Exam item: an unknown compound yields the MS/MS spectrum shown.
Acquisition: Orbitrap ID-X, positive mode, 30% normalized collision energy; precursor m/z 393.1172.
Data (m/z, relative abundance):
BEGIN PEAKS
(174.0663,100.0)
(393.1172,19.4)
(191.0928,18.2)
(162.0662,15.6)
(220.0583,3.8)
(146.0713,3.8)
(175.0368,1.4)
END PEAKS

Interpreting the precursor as [M+H]+ gives M = 393.1172 - 1.0073, i.e. 392.1099 Da.
87 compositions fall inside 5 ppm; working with C18H15F3N4O3 (+0.8 ppm; RDBE 12).
Explained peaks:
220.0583 C9H9F3NO2+, loss of C9H7N3O
191.0928 C9H11N4O+, loss of C9H5F3O2
174.0663 C9H8N3O+, loss of C9H8F3NO2
162.0662 C8H8N3O+, loss of C10H8F3NO2
146.0713 C8H8N3+, loss of C10H8F3NO3
ID: O=C(Cc1ccc(OC(F)(F)F)cc1)N1CCc2nc3cc[nH]n3c(=O)c2C1  FORMULA: C18H15F3N4O3
